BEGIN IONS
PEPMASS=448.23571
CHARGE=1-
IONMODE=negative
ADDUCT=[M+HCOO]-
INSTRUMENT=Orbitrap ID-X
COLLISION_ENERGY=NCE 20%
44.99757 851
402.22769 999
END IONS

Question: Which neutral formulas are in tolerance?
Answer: C16H31ClFN9 (0.0 ppm), C24H29N5O (+0.7 ppm), C21H38FNOS2 (-0.9 ppm), C24H37NS2 (+1.9 ppm), C15H36Cl2FN7 (-4.5 ppm); 27 CHNOPSFCl formulas within 5 ppm
Question: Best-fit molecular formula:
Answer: C24H29N5O
Question: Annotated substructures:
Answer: amide, tertiary amine, benzene ring, indole, imidazole
Question: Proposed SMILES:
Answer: N(C)(C)CCCn1c(C)nc2cc(NC(=O)CCc3c[nH]c4ccccc34)ccc21
